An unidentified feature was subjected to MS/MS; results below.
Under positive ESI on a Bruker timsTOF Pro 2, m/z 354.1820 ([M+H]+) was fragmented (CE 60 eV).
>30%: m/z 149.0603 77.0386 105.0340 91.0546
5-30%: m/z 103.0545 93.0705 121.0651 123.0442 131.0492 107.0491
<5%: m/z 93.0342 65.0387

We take [M+H]+, so the intact neutral weighs 354.1820 - 1.0073 = 353.1747 Da.
Against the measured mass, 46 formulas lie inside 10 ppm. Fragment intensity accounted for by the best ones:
C13H23N9OS +0.3 ppm, 100%
C17H24FN3O4 -1.0 ppm, 100%
C20H23N3O3 +2.2 ppm, 100%
C18H28NO4P -2.5 ppm, 100%
Coverage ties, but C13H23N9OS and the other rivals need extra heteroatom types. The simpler C20H23N3O3 is right (+2.2 ppm; RDBE 11).
Product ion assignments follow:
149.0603 C9H9O2+, loss of C11H15N3O
121.0651 C8H9O+, loss of C12H15N3O2
105.0340 C7H5O+, loss of C13H19N3O2
103.0545 C8H7+, loss of C12H17N3O3
93.0705 C7H9+, loss of C13H15N3O3
91.0546 C7H7+, loss of C13H17N3O3; benzyl/tropylium
77.0386 C6H5+, loss of C14H19N3O3; phenyl
We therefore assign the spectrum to CN1C(=O)CC(CNCc2cccc3c2OCCO3)C1c1ccncc1, a compound of formula C20H23N3O3.
Why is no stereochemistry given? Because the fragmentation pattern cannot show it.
